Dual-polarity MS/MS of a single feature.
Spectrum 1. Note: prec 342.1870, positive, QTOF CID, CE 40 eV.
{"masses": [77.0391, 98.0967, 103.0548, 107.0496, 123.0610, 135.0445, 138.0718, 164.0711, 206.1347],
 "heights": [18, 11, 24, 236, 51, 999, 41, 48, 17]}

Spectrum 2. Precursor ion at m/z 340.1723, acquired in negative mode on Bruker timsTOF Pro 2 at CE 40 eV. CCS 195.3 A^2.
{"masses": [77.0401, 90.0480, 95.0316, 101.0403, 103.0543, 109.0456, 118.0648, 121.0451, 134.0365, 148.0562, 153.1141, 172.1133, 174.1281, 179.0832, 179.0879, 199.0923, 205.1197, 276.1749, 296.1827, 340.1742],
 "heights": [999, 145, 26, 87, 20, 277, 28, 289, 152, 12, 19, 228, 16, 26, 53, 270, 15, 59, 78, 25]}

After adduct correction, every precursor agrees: 341.1797 from 342.1870 as [M+H]+; 341.1796 from 340.1723 as [M-H]-.
Q: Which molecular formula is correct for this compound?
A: C21H24FNO2
Q: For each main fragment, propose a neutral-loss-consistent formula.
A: from the [M+H]+ precursor, 164.0711 C9H10NO2+, 138.0718 C8H9FN+, 135.0445 C8H7O2+, 123.0610 C8H8F+, 107.0496 C7H7O+
Q: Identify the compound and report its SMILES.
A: O=C(O)c1ccc(CN(CCc2cccc(F)c2)C2CCCC2)cc1
